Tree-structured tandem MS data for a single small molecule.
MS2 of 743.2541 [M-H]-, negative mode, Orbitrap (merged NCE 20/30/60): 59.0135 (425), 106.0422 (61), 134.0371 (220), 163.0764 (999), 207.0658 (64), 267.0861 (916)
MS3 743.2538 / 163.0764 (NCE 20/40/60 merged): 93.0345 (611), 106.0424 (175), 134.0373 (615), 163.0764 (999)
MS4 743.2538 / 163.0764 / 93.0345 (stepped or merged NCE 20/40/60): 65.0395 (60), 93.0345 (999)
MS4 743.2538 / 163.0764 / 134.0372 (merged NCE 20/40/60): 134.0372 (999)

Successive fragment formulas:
C37H43O16-, minus C27H32O14 gives C10H11O2-, minus C4H6O gives C6H5O-
C37H43O16-, minus C27H32O14 gives C10H11O2-, minus C2H5 gives C8H6O2-
Give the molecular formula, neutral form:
C37H44O16
Annotation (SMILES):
CC(=O)OC(C)C(O)(Cc1ccc(O)cc1)C(=O)OC(C)C(O)(Cc1ccc(O)cc1)C(=O)OCc1ccc(OC2OC(CO)C(O)C(O)C2O)cc1
